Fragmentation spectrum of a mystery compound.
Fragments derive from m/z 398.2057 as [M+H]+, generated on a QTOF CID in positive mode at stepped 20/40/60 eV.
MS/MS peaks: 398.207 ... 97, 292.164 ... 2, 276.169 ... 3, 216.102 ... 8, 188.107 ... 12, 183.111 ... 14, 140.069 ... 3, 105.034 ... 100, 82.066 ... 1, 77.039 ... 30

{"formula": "C20H26F3N3O2", "smiles": "CC(N1CCN(C(=O)C2CCN(C(=O)c3ccccc3)CC2)CC1)C(F)(F)F"}
